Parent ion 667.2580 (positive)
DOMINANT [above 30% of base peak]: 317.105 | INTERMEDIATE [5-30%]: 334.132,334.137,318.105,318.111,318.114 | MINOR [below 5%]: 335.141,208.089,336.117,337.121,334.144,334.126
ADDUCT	[2M+H]+
FORMULA	C15H19N5O2S
SMILES	Cc1csc(C(=O)N2CCC(n3cnc(C(N)=O)c3N)CC2)c1
NAME	5-amino-1-[1-(4-methylthiophene-2-carbonyl)piperidin-4-yl]-1H-imidazole-4-carboxamide
INSTRUMENT	Bruker timsTOF Pro 2
COLLISION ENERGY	40 eV
CCS	252.9
